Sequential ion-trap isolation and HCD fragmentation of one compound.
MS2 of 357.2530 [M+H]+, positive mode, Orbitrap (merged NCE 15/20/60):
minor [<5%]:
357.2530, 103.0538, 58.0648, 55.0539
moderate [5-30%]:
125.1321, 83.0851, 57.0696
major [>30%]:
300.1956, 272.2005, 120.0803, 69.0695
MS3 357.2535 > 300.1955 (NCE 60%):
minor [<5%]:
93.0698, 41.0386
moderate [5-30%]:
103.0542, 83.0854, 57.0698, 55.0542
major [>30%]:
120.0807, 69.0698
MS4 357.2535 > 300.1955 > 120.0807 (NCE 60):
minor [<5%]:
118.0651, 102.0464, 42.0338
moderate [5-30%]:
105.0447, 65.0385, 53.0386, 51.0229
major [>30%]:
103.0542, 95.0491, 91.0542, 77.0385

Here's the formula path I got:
C22H33N2O2+ -(C3H7N)-> C19H26NO2+ -(C11H16O2)-> C8H10N+
FORMULA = C22H32N2O2
SMILES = c1cccc(CC(NC(=O)C2CCC(C(C)C)CC2)C(=O)NC2CC2)c1
